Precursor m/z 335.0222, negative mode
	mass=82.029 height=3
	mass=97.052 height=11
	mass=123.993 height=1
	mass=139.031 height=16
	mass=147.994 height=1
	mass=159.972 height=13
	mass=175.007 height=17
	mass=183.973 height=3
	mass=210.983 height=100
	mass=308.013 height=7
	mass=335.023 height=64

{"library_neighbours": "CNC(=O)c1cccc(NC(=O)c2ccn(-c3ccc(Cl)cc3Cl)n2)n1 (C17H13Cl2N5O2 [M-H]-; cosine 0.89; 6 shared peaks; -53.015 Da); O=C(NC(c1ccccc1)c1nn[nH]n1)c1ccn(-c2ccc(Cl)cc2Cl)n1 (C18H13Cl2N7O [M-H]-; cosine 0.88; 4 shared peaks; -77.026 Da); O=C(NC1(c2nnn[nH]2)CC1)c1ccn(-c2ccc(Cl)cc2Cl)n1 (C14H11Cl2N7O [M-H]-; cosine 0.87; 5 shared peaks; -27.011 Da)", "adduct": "[M-H]-", "neutral_mass": "336.0293", "candidate_formulas": "C15H13Cl2F3O (-0.2 ppm), C13H10Cl2N6O (+0.5 ppm), C16H6ClFN6 (-9.4 ppm), C8H14F2N2O6S2 (+9.9 ppm); 114 CHNOPSFCl formulas within 10 ppm", "formula": "C13H10Cl2N6O", "precursor_ion": "C13H9Cl2N6O-", "fragments": "210.983 C9H5Cl2N2-; 175.007 C9H4ClN2-; 139.031 C9H3N2-; 97.052 C3H5N4-", "groups": "amide; benzene ring; pyrazole; aryl chloride", "smiles": "Cn1ncnc1NC(=O)c1cnn(-c2ccc(Cl)cc2Cl)c1", "name": "1-(2,4-dichlorophenyl)-N-(1-methyl-1H-1,2,4-triazol-5-yl)-1H-pyrazole-4-carboxamide", "instrument": "Bruker timsTOF Pro 2", "collision_energy": "20/40/60 eV combined", "ccs": "180.8"}
